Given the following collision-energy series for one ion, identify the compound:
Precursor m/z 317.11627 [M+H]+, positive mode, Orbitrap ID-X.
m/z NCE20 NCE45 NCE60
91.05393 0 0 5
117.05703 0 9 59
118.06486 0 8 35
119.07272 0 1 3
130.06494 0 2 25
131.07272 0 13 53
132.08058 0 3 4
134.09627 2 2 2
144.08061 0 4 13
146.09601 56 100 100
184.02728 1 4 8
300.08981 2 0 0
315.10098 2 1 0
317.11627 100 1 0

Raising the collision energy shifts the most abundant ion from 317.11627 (C16H18ClN4O+) to 146.09601 (C10H12N+).
{"formula": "C16H17ClN4O", "smiles": "NC(=O)c1cnc(N2CCC(c3ccccn3)CC2)c(Cl)c1"}
